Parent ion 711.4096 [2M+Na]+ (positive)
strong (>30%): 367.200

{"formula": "C20H28N2O3", "fragments": "367.200 C20H28N2NaO3+", "instrument": "Bruker timsTOF Pro 2", "collision_energy": "40 eV", "ccs": "266.7"}
